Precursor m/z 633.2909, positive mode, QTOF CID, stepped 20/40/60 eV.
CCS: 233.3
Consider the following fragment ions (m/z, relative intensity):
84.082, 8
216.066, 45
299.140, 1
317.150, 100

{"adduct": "[2M+H]+", "formula": "C17H20N2O4", "precursor_ion": "C34H41N4O8+", "smiles": "O=C1CC(Cc2ccc(C(=O)N3CCCC3CO)cc2)C(=O)N1"}
